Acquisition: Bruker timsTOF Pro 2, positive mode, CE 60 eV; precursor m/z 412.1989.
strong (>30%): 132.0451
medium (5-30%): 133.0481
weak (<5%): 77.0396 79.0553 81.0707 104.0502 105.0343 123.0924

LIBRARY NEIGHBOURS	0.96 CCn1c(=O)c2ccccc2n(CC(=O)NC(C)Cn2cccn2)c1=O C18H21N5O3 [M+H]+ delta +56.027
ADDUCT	[M+H]+
CANDIDATE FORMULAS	C10H28ClF2N9O4 (-1.1 ppm), C21H25N5O4 (+2.4 ppm), C16H31FN3O6P (-4.4 ppm), C18H29N5O4S (-5.8 ppm), C19H24F3N5O2 (+8.3 ppm); 93 CHNOPSFCl formulas within 10 ppm
FORMULA	C21H25N5O4
SMILES	CCn1c(=O)c2ccccc2n(CC(=O)NC2(c3noc(C)n3)CCCCC2)c1=O
